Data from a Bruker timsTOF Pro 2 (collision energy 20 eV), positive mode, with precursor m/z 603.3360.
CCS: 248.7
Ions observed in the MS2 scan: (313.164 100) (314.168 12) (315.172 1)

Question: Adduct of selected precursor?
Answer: [2M+Na]+
Question: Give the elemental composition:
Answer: C15H22N4O2
Question: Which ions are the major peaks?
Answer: 313.164 C15H22N4NaO2+
